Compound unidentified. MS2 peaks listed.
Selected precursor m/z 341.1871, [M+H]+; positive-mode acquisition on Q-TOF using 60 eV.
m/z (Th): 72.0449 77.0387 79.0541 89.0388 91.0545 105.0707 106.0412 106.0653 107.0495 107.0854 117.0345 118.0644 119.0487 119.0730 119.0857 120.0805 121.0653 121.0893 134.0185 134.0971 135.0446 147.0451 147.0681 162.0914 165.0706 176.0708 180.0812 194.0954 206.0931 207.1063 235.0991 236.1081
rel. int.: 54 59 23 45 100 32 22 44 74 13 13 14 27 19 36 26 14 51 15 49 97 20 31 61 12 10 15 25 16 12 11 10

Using [M+H]+, the arithmetic 341.1871 - 1.0073 gives 340.1798 Da for M.
Formula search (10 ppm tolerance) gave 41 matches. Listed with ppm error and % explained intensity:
C17H25FN2O4 0.0 ppm, 95%
C13H24N8OS +1.3 ppm, 96%
C20H24N2O3 +3.3 ppm, 99%
C13H21FN8O2 +7.9 ppm, 96%
Candidate C20H24N2O3 preferred (+3.3 ppm, RDBE 10); candidates such as C13H24N8OS achieve the same coverage only with more heteroatom kinds.
Working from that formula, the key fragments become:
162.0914 C10H12NO+, loss of C10H13NO2
135.0446 C8H7O2+, loss of C12H18N2O
107.0495 C7H7O+, loss of C13H18N2O2
91.0545 C7H7+, loss of C13H18N2O3
77.0387 C6H5+, loss of C14H20N2O3; phenyl
Note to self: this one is Cc1cc(C)cc(NC(=O)COc2cc(C(=O)N(C)C)ccc2C)c1, C20H24N2O3.
